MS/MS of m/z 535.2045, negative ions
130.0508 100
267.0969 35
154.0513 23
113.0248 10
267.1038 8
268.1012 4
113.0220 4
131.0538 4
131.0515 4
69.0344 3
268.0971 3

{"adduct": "[2M-H]-", "neutral_mass": "268.1059", "formula": "C12H16N2O5", "fragments": "267.0969 C12H15N2O5-; 154.0513 C7H8NO3-; 130.0508 C5H8NO3-; 113.0248 C5H5O3-", "smiles": "Cc1noc(C)c1CC(=O)N1CCOCC1C(=O)O", "instrument": "Bruker timsTOF Pro 2", "collision_energy": "40 eV", "ccs": "224.1"}
